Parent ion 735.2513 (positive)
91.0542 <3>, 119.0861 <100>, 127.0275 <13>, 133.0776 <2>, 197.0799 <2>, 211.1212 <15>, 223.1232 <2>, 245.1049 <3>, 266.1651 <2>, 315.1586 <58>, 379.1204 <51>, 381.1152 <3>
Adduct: [2M+Na]+
Formula: C18H20N4O2S
Fragments: 119.0861 C9H11+
Diagnostic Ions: 91.0542 = benzyl/tropylium
Smiles: CCn1c(-c2ccccn2)nnc1S(=O)(=O)Cc1cc(C)cc(C)c1
Instrument: Bruker timsTOF Pro 2
Collision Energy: 60 eV
Ccs: 263.2
